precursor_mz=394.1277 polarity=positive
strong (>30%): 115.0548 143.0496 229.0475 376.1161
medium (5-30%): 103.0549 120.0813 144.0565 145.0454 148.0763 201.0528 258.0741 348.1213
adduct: [M+H]+
neutral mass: 393.1188
formula: C20H18F3NO4
smiles: O=C(O)C(CNC(=O)C1CC1c1ccccc1OC(F)(F)F)c1ccccc1
instrument: Bruker timsTOF Pro 2
collision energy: 20/40/60 eV combined
